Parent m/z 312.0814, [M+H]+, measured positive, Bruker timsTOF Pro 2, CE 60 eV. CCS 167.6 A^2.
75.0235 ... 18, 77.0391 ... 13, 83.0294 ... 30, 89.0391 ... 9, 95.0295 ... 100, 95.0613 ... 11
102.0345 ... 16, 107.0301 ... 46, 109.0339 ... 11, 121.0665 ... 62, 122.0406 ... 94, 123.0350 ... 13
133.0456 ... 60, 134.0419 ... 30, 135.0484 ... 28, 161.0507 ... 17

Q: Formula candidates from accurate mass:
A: C13H14FN3O3S (+0.4 ppm), C12H13N3O7 (-3.9 ppm), C9H16ClFN5O2P (+8.7 ppm); 62 CHNOPSFCl formulas within 10 ppm
Q: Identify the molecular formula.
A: C13H14FN3O3S
Q: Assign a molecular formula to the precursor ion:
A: C13H15FN3O3S+
Q: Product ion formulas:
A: 161.0507 C9H6FN2+; 95.0295 C6H4F+; 77.0391 C6H5+
Q: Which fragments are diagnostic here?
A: 77.0391 = phenyl
Q: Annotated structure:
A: c1(S(=O)(=O)N2CCC(O)C2)cnn(-c2ccccc2F)c1
Q: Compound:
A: (3R)-1-{[1-(2-fluorophenyl)-1H-pyrazol-4-yl]sulfonyl}pyrrolidin-3-ol
